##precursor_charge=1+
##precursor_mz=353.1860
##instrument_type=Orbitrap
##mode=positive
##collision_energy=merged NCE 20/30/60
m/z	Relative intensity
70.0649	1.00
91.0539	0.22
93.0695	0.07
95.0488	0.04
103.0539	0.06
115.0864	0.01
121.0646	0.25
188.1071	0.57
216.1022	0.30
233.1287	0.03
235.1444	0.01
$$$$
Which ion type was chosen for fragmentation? [M+H]+
Exact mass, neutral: 352.1787
Which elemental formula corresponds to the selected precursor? C21H25N2O3+
Main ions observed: 216.1022 C13H14NO2+, 188.1071 C12H14NO+, 121.0646 C8H9O+, 103.0539 C8H7+, 95.0488 C6H7O+, 93.0695 C7H9+, 91.0539 C7H7+, 70.0649 C4H8N+
Propose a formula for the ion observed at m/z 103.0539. C8H7+
For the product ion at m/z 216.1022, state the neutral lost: C8H11NO
List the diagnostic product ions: 91.0539 = benzyl/tropylium; 70.0649 = pyrrolinium (proline/pyrrolidine immonium)
What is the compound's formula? C21H24N2O3
Predicted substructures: amide; phenol; benzene ring; pyrrolidine
Can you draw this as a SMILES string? CC(NC(=O)C1CCCN1C(=O)Cc1ccccc1)c1cccc(O)c1
